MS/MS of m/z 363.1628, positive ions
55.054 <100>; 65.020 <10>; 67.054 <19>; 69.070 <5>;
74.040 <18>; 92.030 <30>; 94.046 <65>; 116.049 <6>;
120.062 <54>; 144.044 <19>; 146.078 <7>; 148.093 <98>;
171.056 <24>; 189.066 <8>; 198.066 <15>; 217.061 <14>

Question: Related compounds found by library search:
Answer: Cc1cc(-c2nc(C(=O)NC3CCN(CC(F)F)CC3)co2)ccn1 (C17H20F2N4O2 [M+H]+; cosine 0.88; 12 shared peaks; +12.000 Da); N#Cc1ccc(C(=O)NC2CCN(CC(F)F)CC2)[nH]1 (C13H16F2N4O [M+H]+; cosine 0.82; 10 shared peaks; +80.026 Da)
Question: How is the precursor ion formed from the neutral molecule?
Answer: [M+H]+
Question: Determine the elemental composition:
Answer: C18H20F2N4O2
Question: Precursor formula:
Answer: C18H21F2N4O2+
Question: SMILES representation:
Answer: c1(C(=O)NC2CCN(CC(F)F)CC2)cnc(Oc2ccccc2)cn1
Question: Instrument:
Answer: Orbitrap ID-X
Question: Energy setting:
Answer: 60% (normalized)
